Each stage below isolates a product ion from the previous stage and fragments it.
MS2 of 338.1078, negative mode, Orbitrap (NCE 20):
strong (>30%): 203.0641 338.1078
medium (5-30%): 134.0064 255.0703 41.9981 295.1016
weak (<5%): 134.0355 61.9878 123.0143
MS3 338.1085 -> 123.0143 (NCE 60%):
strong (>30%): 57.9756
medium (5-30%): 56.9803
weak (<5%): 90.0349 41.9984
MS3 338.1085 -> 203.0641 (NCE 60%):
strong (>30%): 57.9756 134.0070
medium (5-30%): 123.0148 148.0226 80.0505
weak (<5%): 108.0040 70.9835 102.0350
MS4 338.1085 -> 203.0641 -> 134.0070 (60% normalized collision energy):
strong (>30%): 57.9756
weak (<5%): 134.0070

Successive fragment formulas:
C17H16N5OS- -(C6H5N3O)-> C11H11N2S- -(C4H7N)-> C7H4NS-
Which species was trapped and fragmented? [M-H]-. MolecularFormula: C17H17N5OS. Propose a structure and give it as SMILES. Cc1ncc(NC(=O)N(Cc2nc3ccccc3s2)C2CC2)cn1. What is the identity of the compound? 3-[(1,3-benzothiazol-2-yl)methyl]-3-cyclopropyl-1-(2-methylpyrimidin-5-yl)urea.
